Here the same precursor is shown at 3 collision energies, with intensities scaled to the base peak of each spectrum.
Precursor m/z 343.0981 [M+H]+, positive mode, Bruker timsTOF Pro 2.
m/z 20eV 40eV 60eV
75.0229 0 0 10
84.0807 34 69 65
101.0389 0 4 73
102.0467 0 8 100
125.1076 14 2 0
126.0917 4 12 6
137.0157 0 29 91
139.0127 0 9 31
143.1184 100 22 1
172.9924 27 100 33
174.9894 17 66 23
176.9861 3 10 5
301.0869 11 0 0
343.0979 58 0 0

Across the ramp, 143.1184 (C7H15N2O+) is the base peak at the low end and 102.0467 (C8H6+) at the high end.
Q: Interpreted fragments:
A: 301.0869 C14H19Cl2N2O+; 172.9924 C8H7Cl2+; 143.1184 C7H15N2O+; 137.0157 C8H6Cl+; 126.0917 C7H12NO+; 125.1076 C7H13N2+; 102.0467 C8H6+; 101.0389 C8H5+
Q: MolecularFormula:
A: C16H20Cl2N2O2
Q: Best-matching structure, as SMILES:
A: CC(=O)NC1CCCN(C(=O)C(C)c2c(Cl)cccc2Cl)C1
